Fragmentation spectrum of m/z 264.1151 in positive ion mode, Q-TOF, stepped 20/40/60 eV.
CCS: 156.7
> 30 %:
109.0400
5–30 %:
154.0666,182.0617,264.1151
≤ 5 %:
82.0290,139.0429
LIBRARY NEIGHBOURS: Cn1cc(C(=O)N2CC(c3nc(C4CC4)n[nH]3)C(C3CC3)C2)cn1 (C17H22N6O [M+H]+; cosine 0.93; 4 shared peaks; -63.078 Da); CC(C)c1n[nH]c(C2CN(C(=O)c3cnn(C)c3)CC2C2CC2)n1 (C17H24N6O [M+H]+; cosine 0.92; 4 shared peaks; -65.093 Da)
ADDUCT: [M+H]+
FORMULA: C13H14FN3O2
FRAGMENTS: 182.0617 C9H9FNO2+, 154.0666 C8H9FNO+, 109.0400 C5H5N2O+
SMILES: COc1ccc(N(C)C(=O)c2cnn(C)c2)cc1F
